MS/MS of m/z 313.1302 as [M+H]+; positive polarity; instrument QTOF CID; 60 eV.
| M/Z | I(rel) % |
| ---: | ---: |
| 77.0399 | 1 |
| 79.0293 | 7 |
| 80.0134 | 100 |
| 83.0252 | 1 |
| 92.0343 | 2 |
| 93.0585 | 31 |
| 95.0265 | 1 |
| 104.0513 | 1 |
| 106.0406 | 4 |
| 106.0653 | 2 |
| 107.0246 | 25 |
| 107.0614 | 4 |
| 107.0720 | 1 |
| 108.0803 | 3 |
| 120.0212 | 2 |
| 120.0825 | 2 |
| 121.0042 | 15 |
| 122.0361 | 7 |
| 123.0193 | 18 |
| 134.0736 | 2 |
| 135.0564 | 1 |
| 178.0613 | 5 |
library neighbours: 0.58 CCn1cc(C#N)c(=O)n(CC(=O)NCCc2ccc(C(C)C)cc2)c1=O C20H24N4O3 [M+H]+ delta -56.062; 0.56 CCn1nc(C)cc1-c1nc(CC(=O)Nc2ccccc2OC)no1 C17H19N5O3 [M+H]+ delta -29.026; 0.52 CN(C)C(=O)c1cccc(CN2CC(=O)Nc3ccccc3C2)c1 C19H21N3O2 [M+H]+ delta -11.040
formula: C16H16N4O3
smiles: CCn1cc(C#N)c(=O)n(CC(=O)N(C)c2ccccc2)c1=O
